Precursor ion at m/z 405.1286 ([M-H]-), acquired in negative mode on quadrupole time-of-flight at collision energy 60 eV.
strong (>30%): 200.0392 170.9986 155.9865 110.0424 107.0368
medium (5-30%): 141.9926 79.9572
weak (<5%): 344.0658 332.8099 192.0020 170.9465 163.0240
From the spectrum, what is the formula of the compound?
C20H23FN2O4S
Structure, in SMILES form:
C1(C(=O)Nc2ccc(F)cc2)CCN(S(=O)(=O)c2ccc(OCC)cc2)CC1
Which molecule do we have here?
1-(4-ethoxybenzenesulfonyl)-N-(4-fluorophenyl)piperidine-4-carboxamide
